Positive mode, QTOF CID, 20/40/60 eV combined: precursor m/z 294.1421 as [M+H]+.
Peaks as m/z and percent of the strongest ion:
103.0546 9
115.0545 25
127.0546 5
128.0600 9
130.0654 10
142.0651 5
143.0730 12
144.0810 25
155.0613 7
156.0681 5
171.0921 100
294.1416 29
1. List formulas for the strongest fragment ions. 171.0921 C11H11N2+, 156.0681 C10H8N2+, 144.0810 C10H10N+, 143.0730 C10H9N+, 142.0651 C10H8N+, 130.0654 C9H8N+, 115.0545 C9H7+, 103.0546 C8H7+
2. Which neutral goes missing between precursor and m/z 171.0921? C4H7F2NO
3. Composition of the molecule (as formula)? C15H17F2N3O
4. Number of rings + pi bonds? 8
5. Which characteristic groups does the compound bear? alcohol, tertiary amine, benzene ring, pyrazole
6. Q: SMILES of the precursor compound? Cn1nccc1-c1ccccc1CN1CC(O)(C(F)F)C1
